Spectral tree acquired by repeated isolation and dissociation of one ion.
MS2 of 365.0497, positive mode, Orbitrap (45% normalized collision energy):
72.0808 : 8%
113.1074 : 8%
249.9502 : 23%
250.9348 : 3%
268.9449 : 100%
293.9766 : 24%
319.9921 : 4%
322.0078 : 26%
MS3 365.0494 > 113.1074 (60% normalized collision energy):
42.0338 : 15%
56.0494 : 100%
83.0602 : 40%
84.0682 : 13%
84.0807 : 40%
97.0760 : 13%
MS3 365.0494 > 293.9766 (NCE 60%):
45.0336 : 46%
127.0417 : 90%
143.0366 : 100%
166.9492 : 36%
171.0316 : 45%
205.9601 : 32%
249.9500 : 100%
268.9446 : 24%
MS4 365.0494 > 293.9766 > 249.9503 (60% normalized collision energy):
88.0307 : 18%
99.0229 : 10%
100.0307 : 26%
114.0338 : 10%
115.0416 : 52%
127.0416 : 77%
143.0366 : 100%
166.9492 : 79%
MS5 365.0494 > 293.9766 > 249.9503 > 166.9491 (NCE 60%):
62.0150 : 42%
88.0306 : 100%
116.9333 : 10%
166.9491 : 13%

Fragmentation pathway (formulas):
C16H18BrN2O3+ -(C10H5BrO3)-> C6H13N2+
C16H18BrN2O3+ -(C4H9N)-> C12H9BrNO3+ -(C2H4O)-> C10H5BrNO2+
1. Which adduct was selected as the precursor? [M+H]+
2. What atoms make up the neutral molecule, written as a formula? C16H17BrN2O3
3. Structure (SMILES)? CCN1CCN(C(=O)c2cc3cc(Br)ccc3oc2=O)CC1
